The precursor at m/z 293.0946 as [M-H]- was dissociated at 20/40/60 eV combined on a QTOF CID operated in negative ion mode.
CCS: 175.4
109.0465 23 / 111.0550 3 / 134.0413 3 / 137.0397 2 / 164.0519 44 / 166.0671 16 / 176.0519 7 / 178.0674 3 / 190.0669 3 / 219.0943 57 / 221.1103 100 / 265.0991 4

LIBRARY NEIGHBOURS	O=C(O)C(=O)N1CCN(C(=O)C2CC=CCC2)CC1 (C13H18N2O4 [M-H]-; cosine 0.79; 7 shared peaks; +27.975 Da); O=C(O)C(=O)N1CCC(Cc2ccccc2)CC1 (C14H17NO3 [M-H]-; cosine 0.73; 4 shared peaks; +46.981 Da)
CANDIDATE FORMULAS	C14H15FN2O4 (+1.0 ppm), C9H18F4N2O2S (-2.2 ppm), C15H11FN6 (-3.6 ppm), C12H20F2N2S2 (-5.9 ppm); 38 CHNOPSFCl formulas within 10 ppm
FORMULA	C14H15FN2O4
FRAGMENTS	221.1103 C12H14FN2O-; 219.0943 C12H12FN2O-; 166.0671 C9H9FNO-; 164.0519 C9H7FNO-; 109.0465 C7H6F-
SMILES	Cc1cc(C(=O)N2CCN(C(=O)C(=O)O)CC2)ccc1F
